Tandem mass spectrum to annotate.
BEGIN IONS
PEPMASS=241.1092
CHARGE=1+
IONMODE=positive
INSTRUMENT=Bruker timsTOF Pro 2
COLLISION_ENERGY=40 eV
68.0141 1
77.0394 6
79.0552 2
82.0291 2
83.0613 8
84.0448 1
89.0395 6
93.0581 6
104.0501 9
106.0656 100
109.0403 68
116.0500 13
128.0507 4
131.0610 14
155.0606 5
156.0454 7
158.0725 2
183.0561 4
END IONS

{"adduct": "[M+H]+", "neutral_mass": "240.1011", "precursor_ion": "C13H13N4O+", "fragments": "131.0610 C8H7N2+, 109.0403 C5H5N2O+, 106.0656 C7H8N+", "diagnostic_ions": "77.0394 = phenyl", "formula": "C13H12N4O", "rdbe": "10", "groups": "amide; nitrile; benzene ring; pyrazole", "smiles": "Cc1[nH]ncc1C(=O)Nc1ccc(CC#N)cc1", "name": "N-[4-(cyanomethyl)phenyl]-5-methyl-1H-pyrazole-4-carboxamide"}
